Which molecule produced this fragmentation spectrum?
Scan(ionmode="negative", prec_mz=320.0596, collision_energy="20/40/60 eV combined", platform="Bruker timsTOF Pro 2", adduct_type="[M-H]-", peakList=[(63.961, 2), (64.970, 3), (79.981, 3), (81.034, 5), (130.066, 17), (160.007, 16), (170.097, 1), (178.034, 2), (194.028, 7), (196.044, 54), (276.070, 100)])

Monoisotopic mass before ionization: 321.0671. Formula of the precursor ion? C15H14NO5S-. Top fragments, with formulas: 276.070 C14H14NO3S-; 196.044 C9H10NO2S-; 194.028 C9H8NO2S-; 160.007 C5H6NO3S-; 130.066 C9H8N-. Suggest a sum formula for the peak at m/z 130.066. C9H8N-. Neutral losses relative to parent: CO2 (carbon dioxide) to 276.070. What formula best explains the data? C15H15NO5S. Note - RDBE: 9. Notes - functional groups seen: carboxylic acid; sulfonamide; benzene ring; furan. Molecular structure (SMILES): Cc1oc(C(=O)O)cc1S(=O)(=O)NC1CCc2ccccc21.
